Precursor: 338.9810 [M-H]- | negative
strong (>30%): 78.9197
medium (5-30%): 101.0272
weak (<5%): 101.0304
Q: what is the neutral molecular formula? C13H13BrN2O2S
Suggested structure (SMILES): N#Cc1cc(Br)cc(S(=O)(=O)NC2CC3CC3C2)c1
Putative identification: N-{bicyclo[3.1.0]hexan-3-yl}-3-bromo-5-cyanobenzene-1-sulfonamide
Instrument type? Bruker timsTOF Pro 2
CE: 60 eV
CCS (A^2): 167.2
